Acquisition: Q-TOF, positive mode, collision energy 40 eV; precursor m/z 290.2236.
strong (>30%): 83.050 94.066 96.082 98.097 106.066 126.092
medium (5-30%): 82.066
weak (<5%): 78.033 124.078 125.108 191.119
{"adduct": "[M+H]+", "formula": "C17H27N3O", "smiles": "CCCN(CCc1ccccn1)C(=O)C1CN(C)CC1C"}
